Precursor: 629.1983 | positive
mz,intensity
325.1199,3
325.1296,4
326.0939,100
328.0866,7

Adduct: [2M+Na]+
Formula: C15H17N3O2S
Instrument: Bruker timsTOF Pro 2
Collision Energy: stepped 20/40/60 eV
Ccs: 228.5
